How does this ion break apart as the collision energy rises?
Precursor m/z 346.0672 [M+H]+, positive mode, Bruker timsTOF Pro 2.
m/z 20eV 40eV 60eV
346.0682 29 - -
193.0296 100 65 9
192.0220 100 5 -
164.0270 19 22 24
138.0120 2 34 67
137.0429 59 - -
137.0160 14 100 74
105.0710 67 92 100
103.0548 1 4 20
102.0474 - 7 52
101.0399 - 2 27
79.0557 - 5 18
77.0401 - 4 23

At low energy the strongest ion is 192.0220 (C10H7ClNO+), but at high energy 105.0710 (C8H9+) outgrows it.
{"formula": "C18H16ClNO2S", "smiles": "Cc1cccc(CS(=O)Cc2coc(-c3ccccc3Cl)n2)c1"}
